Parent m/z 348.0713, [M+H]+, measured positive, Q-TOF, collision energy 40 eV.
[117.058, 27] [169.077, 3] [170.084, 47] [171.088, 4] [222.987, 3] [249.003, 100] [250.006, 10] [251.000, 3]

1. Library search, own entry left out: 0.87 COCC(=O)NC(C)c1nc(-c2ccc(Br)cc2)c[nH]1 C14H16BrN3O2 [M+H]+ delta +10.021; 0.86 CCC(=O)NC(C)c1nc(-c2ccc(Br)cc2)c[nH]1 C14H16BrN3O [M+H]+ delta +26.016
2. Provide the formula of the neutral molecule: C16H18BrN3O
3. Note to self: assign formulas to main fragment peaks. 249.003 C11H10BrN2+, 170.084 C11H10N2+
4. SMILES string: C=CCCC(=O)NC(C)c1nc(-c2ccc(Br)cc2)c[nH]1
